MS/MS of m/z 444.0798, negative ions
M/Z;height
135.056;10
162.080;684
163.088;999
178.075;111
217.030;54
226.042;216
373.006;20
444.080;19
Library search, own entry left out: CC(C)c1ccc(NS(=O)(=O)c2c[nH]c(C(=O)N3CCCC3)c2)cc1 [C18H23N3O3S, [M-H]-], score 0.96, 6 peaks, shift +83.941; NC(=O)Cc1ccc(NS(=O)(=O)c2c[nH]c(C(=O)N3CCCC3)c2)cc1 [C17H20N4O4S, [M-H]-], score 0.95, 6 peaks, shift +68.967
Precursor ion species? [M-H]-
Formula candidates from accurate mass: C21H20ClN3O4S (+1.7 ppm), C23H16F4NO2P (+3.6 ppm), C21H17F2N3O4S (-8.3 ppm); 310 CHNOPSFCl formulas within 10 ppm
Chemical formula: C21H20ClN3O4S
Enter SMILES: c1cc(NS(=O)(=O)c2c[nH]c(C(=O)N3CCCC3)c2)ccc1Oc1ccccc1Cl
Instrument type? Bruker timsTOF Pro 2
Collision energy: 40 eV
CCS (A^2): 199.6
